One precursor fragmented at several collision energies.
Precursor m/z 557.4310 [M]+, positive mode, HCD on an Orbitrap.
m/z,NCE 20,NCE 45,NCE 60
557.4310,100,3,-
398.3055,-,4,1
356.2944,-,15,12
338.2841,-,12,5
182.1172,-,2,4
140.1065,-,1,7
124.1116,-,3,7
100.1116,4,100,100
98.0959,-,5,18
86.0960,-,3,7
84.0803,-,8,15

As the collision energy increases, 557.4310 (C34H57N2O4+) gives way to 100.1116 (C6H14N+) as the dominant ion.
Chemical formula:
C34H57N2O4+
Predicted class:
Steroid esters
Assigned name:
Vecuronium
Canonical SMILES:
CC(=O)OC1CC2CCC3C(CCC4(C)C3CC([N+]3(C)CCCCC3)C4OC(C)=O)C2(C)CC1N1CCCCC1
